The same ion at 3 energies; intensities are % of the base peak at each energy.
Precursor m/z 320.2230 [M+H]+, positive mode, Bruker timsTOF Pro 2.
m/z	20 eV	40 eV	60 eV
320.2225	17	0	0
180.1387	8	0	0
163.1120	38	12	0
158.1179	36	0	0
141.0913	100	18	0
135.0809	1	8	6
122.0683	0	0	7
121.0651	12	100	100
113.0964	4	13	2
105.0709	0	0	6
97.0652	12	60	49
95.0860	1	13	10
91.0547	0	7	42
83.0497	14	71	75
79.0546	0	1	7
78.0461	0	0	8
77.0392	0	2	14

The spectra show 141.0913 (C8H13O2+) as the strongest signal at low energy, with 121.0651 (C8H9O+) taking its place at high energy.
{"formula": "C19H29NO3", "smiles": "COc1cccc(CC(C)(C)NC(=O)C(C)C2CCOCC2)c1", "name": "N-[1-(3-methoxyphenyl)-2-methylpropan-2-yl]-2-(oxan-4-yl)propanamide"}
